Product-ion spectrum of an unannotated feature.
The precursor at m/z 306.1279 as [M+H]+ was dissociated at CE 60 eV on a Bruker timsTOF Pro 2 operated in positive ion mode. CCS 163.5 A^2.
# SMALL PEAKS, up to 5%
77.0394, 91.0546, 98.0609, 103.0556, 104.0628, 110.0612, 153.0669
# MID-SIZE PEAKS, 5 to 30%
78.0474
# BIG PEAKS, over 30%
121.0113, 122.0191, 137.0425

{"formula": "C15H19N3O2S", "name": "3-[(3,5-dimethyl-1,2-oxazol-4-yl)methyl]-1-{[4-(methylsulfanyl)phenyl]methyl}urea", "smiles": "CSc1ccc(CNC(=O)NCc2c(C)noc2C)cc1"}
